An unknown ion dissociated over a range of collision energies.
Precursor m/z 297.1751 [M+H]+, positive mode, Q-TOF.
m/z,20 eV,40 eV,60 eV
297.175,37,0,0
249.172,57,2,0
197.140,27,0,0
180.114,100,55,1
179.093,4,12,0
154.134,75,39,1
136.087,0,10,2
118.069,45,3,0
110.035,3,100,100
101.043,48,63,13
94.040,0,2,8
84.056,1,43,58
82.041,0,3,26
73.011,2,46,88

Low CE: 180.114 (C9H14N3O+) most intense. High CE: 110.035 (C4H4N3O+) most intense.
1. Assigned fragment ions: 249.172 C13H21N4O+; 197.140 C9H17N4O+; 180.114 C9H14N3O+; 179.093 C8H11N4O+; 154.134 C8H16N3+; 136.087 C7H10N3+; 118.069 C5H12NS+; 110.035 C4H4N3O+
2. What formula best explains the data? C14H24N4OS
3. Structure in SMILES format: CSC1(CNC(=O)Nc2ccn(CCC(C)C)n2)CC1
